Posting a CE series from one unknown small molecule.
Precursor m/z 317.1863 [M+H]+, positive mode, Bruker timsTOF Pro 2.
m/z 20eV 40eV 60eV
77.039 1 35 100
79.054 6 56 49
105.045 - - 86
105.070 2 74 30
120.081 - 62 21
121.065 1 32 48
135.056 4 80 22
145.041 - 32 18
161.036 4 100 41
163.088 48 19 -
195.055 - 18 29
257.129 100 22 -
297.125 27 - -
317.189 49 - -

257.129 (C15H17N2O2+) rules the low-energy spectrum, and 77.039 (C6H5+) rules the high-energy one.
{"fragments": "257.129 C15H17N2O2+; 135.056 C7H7N2O+; 121.065 C8H9O+; 120.081 C8H10N+; 105.070 C8H9+; 105.045 C6H5N2+; 79.054 C6H7+; 77.039 C6H5+", "formula": "C18H24N2O3", "smiles": "CC(C)OCc1cccc(CNC(=O)Cc2c(C)noc2C)c1"}
